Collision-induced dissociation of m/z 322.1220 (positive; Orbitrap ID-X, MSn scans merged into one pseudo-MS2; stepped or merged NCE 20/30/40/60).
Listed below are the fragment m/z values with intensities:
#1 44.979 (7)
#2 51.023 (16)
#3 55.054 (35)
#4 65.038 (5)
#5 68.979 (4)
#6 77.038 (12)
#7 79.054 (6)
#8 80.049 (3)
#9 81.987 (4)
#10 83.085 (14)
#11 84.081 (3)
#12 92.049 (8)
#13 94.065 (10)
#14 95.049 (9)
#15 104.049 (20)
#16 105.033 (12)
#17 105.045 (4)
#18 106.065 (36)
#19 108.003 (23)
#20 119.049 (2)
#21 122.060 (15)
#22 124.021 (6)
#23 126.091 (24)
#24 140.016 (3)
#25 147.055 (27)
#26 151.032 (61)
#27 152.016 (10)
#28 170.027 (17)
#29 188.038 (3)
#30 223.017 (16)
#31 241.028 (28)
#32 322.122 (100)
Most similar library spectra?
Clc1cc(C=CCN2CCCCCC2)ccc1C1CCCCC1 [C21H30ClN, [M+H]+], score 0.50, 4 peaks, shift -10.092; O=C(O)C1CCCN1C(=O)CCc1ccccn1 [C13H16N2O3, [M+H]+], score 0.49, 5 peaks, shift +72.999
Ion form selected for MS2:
[M+H]+
What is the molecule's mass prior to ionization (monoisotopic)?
321.1147
Possible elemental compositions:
C15H19N3O3S (0.0 ppm), C18H15F4N (+2.1 ppm), C10H20ClN7OS (+2.7 ppm), C10H19F4N3O2S (+4.1 ppm), C8H22ClFN5O3P (+4.5 ppm); 26 CHNOPSFCl formulas within 5 ppm
Based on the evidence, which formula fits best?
C15H19N3O3S
Fragment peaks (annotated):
151.032 C7H7N2S+; 106.065 C7H8N+; 55.054 C4H7+
Are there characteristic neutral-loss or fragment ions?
77.038 = phenyl
Which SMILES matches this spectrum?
S1(=O)(=O)C(C(=O)N2CCC(C)CC2)=NN(C)c2ccccc21
